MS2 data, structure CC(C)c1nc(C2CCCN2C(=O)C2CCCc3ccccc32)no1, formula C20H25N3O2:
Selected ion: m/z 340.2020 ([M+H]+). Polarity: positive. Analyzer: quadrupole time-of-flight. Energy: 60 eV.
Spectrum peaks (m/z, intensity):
mz=70.066 | height=206 | id=C4H8N+,
mz=91.055 | height=742 | id=C7H7+,
mz=103.055 | height=23 | id=C8H7+,
mz=115.055 | height=74 | id=C9H7+,
mz=116.063 | height=161 | id=C9H8+,
mz=128.062 | height=21 | id=C10H8+,
mz=129.070 | height=143 | id=C10H9+,
mz=131.086 | height=999 | id=C10H11+
Ion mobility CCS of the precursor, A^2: 181.0
